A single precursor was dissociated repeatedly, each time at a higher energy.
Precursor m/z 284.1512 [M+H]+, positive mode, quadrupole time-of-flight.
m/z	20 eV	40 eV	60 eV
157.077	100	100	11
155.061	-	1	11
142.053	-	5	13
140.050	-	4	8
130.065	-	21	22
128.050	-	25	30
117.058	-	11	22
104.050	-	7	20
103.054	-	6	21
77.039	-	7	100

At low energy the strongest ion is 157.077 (C10H9N2+), but at high energy 77.039 (C6H5+) outgrows it.
FRAGMENTS: 157.077 C10H9N2+, 155.061 C10H7N2+, 142.053 C9H6N2+, 128.050 C9H6N+, 77.039 C6H5+
FORMULA: C15H17N5O
SMILES: n1(-c2ccccc2)cc(CNc2nnc(CCC)o2)cn1
